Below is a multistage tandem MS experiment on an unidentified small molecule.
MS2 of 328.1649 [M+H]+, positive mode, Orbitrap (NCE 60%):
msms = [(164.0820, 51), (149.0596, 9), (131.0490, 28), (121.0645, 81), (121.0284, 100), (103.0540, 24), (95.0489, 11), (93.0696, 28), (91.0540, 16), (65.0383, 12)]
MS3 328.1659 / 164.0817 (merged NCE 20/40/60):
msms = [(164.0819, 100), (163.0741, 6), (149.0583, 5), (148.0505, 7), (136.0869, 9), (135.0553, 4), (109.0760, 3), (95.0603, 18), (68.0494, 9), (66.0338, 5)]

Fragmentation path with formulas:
C18H22N3O3+, minus C10H12O2 gives C8H10N3O+
FORMULA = C18H21N3O3
SMILES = CCOc1ccccc1C(=O)N1CCN(C)c2nc(OC)ccc21
